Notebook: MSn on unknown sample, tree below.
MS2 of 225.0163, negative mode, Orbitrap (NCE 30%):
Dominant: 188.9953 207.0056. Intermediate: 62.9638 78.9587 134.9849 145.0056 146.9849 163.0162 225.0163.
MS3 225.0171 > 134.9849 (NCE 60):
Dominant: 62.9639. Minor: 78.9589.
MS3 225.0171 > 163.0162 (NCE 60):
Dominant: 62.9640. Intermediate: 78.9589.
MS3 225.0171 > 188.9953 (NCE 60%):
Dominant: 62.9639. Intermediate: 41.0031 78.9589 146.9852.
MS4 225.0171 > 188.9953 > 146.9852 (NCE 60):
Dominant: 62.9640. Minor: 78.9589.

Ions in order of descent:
C6H10O7P- -(C3H6O3)-> C3H4O4P-
C6H10O7P- -(CH2O3)-> C5H8O4P-
C6H10O7P- -(H4O2)-> C6H6O5P- -(C2H2O)-> C4H4O4P-
- Identify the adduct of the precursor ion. [M-H]-
- Composition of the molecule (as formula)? C6H11O7P
- What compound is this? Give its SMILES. O=C(O)CCC(CP(=O)(O)O)C(=O)O
